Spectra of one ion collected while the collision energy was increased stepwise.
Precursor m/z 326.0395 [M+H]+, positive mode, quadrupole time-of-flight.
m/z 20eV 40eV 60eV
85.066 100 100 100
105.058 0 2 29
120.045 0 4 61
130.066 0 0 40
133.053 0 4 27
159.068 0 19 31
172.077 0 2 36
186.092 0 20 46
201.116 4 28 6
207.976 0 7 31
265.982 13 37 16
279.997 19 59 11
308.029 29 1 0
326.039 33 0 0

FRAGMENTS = 308.029 C14H15BrNO2+, 279.997 C12H11BrNO2+, 265.982 C11H9BrNO2+, 207.976 C9H7BrN+, 201.116 C13H15NO+, 186.092 C12H12NO+, 172.077 C11H10NO+, 159.068 C10H9NO+
FORMULA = C14H16BrNO3
SMILES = CC1(C(=O)N2CCOc3cc(Br)ccc32)CCCO1
NAME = 7-bromo-4-(2-methyloxolane-2-carbonyl)-3,4-dihydro-2H-1,4-benzoxazine
